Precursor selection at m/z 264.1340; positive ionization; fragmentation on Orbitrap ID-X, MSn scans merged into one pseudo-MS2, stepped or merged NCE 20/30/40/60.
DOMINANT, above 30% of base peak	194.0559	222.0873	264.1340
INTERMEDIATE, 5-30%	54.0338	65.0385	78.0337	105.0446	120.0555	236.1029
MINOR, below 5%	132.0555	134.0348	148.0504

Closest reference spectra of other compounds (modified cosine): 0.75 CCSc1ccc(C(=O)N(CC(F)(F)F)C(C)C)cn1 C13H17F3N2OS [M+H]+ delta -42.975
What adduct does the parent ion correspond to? [M+H]+
State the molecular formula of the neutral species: C13H17N3O3
MS2 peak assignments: 236.1029 C11H14N3O3+, 222.0873 C10H12N3O3+, 194.0559 C8H8N3O3+, 148.0504 C7H6N3O+, 120.0555 C6H6N3+
SMILES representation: n1(C(C)C)nc(C)c2c(C(=O)OCC)cc(=O)[nH]c21
